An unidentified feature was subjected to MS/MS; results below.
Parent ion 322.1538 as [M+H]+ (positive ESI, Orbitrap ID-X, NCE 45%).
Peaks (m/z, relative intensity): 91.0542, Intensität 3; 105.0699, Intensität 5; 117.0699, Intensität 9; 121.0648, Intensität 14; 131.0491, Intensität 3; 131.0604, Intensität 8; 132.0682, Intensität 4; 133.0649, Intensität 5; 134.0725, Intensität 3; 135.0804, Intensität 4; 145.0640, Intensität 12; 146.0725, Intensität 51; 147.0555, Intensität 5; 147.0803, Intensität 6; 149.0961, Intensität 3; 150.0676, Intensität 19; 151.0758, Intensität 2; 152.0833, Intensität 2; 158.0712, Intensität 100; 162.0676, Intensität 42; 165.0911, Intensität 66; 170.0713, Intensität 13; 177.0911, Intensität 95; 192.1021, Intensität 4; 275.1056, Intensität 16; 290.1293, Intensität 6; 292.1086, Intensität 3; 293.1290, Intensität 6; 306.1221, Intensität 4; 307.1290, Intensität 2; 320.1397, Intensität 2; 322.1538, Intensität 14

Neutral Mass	321.1477
Precursor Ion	C19H20N3O2+
Fragments	177.0911 C11H13O2+; 165.0911 C10H13O2+; 162.0676 C10H10O2+; 158.0712 C9H8N3+; 146.0725 C10H10O+
Diagnostic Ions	121.0648 = methoxybenzyl
Formula	C19H19N3O2
Rdbe	12
Groups	methoxy, benzene ring
Smiles	COc1cc2c(cc1OC)CN(c1cnc3ccccc3n1)CC2
